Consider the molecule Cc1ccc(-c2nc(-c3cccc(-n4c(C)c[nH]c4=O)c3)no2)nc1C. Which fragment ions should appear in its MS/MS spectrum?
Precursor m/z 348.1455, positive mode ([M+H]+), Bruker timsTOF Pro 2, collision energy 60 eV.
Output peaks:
+++, >30%: 77.0393 79.0550 106.0657
+, <5%: 124.0767
